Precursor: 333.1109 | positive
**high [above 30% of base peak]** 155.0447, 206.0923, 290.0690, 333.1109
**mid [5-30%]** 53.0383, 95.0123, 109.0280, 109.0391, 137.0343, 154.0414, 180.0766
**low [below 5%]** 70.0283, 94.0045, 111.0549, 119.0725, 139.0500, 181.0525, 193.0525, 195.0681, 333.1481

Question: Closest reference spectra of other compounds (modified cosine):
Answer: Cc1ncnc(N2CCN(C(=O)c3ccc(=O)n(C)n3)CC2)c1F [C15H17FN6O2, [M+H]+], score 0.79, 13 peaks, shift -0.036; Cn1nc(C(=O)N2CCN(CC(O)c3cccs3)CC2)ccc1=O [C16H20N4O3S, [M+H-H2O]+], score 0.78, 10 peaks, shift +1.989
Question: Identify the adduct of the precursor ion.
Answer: [M+H]+
Question: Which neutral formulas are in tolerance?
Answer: C16H17ClN4O2 (-1.1 ppm), C13H20N2O6S (-1.8 ppm), C12H26FO3PS2 (-2.6 ppm), C13H17F5O4 (-3.2 ppm), C12H23F2O4PS (+4.1 ppm); 42 CHNOPSFCl formulas within 5 ppm
Question: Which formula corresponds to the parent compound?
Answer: C16H17ClN4O2
Question: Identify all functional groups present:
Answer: amide, aniline nitrogen, benzene ring, piperazine, aryl chloride
Question: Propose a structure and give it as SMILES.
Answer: Cn1nc(C(=O)N2CCN(c3ccccc3Cl)CC2)ccc1=O
Question: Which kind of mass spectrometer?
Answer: Orbitrap ID-X
Question: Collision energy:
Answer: NCE 20/30/60 merged
